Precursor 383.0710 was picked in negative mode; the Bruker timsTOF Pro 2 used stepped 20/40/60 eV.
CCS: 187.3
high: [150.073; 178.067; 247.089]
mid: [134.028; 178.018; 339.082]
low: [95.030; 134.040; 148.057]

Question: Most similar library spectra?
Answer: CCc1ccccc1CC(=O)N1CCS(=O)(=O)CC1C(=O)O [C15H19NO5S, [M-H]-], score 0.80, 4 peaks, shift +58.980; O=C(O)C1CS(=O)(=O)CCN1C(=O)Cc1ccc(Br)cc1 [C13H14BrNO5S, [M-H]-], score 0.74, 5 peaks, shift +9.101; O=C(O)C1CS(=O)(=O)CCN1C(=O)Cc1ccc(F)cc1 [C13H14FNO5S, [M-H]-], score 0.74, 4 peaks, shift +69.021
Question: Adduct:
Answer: [M-H]-
Question: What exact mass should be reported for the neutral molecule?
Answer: 384.0791
Question: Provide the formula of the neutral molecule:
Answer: C16H17FN2O6S
Question: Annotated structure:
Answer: O=C(O)C1CS(=O)(=O)CCN1C(=O)C1CCN(c2ccc(F)cc2)C1=O
